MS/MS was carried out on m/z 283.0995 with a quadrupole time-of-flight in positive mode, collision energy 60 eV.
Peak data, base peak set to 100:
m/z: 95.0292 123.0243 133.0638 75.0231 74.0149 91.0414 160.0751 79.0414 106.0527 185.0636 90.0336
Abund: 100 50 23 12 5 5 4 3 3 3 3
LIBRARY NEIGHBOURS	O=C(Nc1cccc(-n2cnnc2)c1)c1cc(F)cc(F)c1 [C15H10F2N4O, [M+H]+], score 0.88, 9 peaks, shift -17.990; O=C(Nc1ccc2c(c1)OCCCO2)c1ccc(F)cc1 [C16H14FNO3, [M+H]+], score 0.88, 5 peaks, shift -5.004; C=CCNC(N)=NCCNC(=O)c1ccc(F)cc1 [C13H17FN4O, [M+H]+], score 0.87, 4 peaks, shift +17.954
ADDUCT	[M+H]+
CANDIDATE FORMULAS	C15H11FN4O (+1.9 ppm), C10H11F5N4 (+6.5 ppm), C8H8F2N10 (+7.4 ppm); 31 CHNOPSFCl formulas within 10 ppm
FORMULA	C15H11FN4O
FRAGMENTS	123.0243 C7H4FO+, 95.0292 C6H4F+, 75.0231 C6H3+
SMILES	O=C(Nc1cccc(-n2cnnc2)c1)c1cccc(F)c1
